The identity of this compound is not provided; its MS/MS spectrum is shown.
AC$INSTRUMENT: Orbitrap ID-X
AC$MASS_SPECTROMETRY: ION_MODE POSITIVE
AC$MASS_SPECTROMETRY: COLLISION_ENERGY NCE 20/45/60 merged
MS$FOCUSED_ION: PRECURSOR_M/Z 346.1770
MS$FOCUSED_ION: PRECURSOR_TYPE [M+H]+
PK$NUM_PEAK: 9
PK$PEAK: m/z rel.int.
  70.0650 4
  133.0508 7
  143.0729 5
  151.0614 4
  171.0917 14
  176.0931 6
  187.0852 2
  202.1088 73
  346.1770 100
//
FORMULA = C19H19N7
SMILES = Cn1cnc2ncnc(N3CCN(c4ccnc5ccccc45)CC3)c21
